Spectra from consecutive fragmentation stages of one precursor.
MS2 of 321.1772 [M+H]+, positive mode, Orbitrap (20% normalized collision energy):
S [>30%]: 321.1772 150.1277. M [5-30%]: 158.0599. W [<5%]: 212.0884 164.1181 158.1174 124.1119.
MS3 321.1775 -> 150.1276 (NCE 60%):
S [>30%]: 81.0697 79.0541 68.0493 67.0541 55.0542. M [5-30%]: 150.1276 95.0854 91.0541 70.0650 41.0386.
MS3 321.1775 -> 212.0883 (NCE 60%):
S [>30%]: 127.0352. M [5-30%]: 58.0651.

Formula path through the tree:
C18H23F2N2O+ -(C8H7F2NO)-> C10H16N+
C18H23F2N2O+ -(C7H11N)-> C11H12F2NO+
1. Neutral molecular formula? C18H22F2N2O
2. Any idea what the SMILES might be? O=C(Cc1ccc(F)cc1F)N1CC(N2CC3CCCC3C2)C1
